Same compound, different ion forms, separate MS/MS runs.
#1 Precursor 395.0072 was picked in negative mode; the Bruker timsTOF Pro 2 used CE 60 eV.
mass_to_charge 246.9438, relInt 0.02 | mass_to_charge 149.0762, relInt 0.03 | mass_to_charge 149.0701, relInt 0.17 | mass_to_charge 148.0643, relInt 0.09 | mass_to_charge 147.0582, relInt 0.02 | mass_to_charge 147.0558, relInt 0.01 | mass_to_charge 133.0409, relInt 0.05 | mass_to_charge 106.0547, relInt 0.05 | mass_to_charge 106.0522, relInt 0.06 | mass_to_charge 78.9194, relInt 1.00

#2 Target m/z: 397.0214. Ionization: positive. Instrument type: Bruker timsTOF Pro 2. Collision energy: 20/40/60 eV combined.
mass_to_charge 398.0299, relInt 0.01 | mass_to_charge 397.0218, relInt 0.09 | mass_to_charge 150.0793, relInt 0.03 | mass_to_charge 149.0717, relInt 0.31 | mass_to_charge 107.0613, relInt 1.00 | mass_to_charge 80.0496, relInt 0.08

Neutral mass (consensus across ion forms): 396.0145 from 395.0072 as [M-H]-; 396.0141 from 397.0214 as [M+H]+
- Top-ranked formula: C16H17BrN2O3S
- Identify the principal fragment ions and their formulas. from the [M+H]+ precursor, 149.0717 C8H9N2O+; 107.0613 C6H7N2+
- Output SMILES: CC(=O)Nc1ccc(NS(=O)(=O)c2cc(Br)c(C)cc2C)cc1
- Which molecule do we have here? N-[4-(5-bromo-2,4-dimethylbenzenesulfonamido)phenyl]acetamide
